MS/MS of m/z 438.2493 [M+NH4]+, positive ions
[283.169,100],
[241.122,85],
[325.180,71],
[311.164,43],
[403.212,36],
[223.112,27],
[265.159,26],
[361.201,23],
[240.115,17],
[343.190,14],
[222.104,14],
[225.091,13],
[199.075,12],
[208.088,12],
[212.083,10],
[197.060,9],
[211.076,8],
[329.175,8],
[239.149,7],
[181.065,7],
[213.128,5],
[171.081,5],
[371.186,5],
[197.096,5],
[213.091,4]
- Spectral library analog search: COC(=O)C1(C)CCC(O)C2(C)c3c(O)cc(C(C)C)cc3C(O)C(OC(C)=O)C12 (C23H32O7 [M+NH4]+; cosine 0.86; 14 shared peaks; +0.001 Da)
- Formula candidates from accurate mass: C19H28F4N4O2 (+1.5 ppm), C24H28N4O3 (-1.6 ppm), C23H32O7 (+1.6 ppm), C16H30ClFN8O2 (-2.3 ppm), C13H31ClF2N8O3 (-5.0 ppm); 53 CHNOPSFCl formulas within 5 ppm
- Composition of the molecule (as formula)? C23H32O7
- Which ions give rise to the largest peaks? 403.212 C23H31O6+; 325.180 C21H25O3+; 311.164 C20H23O3+; 283.169 C19H23O2+; 241.122 C16H17O2+
- Chemical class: Prenol lipids / Diterpenoids
- 2D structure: C(=O)(OC)C1(C)CCC(O)C2(C)c3cc(O)c(C(C)C)cc3C(O)C(OC(C)=O)C12
- Instrument: Orbitrap ID-X, MSn scans merged into one pseudo-MS2
- CE: NCE 15/20/40/60 merged
